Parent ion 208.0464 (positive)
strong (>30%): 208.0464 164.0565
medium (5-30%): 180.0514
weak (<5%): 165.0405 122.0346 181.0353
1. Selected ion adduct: [M+H]+
2. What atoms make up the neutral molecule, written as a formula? C7H5N5O3
3. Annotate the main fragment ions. 180.0514 C6H6N5O2+, 164.0565 C6H6N5O+
4. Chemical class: Organoheterocyclic compounds > Pteridines and derivatives
5. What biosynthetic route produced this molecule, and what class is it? Alkaloids > Pseudoalkaloids > pteridine alkaloids
6. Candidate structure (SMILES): Nc1nc(=O)c2nc(C(=O)O)cnc2[nH]1
7. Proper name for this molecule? pterin-6-carboxylic acid
8. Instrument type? Orbitrap ID-X
9. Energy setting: 20% (normalized)
